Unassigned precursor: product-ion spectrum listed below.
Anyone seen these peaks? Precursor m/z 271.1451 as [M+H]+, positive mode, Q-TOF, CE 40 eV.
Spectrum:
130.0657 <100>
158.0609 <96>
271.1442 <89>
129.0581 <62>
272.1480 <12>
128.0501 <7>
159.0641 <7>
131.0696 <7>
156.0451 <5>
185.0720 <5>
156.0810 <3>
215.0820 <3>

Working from [M+H]+: M = 271.1451 - 1.0073 = 270.1378 Da.
20 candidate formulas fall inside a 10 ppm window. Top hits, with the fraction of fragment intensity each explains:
C7H20FN6O2P +3.3 ppm, 92%
C16H18N2O2 +3.7 ppm, 90%
C9H15FN8O +9.4 ppm, 88%
C11H16F2N6 -9.7 ppm, 54%
Tie-break: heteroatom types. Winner C16H18N2O2 (+3.7 ppm, RDBE 9); runner-up C7H20FN6O2P needs more element kinds.
Given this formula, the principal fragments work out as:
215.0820 C12H11N2O2+, loss of C4H8
185.0720 C11H9N2O+, loss of C5H10O
158.0609 C10H8NO+, loss of C6H11NO
156.0451 C10H6NO+, loss of C6H13NO
130.0657 C9H8N+, loss of C7H11NO2
129.0581 C9H7N+, loss of C7H12NO2
128.0501 C9H6N+, loss of C7H13NO2
Fragmentation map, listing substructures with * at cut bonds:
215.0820 *OCCN(*)C(=O)c1ccc2ncccc2c1
158.0609 *C(=O)c1ccc2ncccc2c1
156.0451 *C(=O)c1ccc2ncccc2c1
130.0657 *c1ccc2ncccc2c1
On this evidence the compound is 6-(6-methyl-1,4-oxazepane-4-carbonyl)quinoline (C16H18N2O2), SMILES CC1COCCN(C(=O)c2ccc3ncccc3c2)C1.
